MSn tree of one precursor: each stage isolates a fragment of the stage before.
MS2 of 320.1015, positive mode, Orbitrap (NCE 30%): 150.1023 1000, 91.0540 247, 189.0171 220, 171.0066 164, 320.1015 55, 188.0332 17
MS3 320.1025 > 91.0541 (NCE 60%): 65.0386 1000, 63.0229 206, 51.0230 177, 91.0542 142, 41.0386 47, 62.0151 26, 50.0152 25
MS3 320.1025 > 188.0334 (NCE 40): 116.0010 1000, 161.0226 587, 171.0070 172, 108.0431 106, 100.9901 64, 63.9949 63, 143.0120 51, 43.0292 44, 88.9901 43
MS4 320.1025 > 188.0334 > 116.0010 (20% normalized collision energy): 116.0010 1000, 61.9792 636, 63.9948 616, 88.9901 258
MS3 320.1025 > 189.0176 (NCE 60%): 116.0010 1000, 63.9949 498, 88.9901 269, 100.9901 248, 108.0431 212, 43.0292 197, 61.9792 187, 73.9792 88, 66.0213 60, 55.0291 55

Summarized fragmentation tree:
C13H15ClN7O+ -(C6H8ClN7O)-> C7H7+
C13H15ClN7O+ -(C8H8N2)-> C5H7ClN5O+
1. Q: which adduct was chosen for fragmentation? [M+H]+
2. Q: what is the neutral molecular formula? C13H14ClN7O
3. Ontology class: Pyrazines
4. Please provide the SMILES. NC(=NCc1ccccc1)NC(=O)c1nc(Cl)c(N)nc1N
5. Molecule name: Benzamil
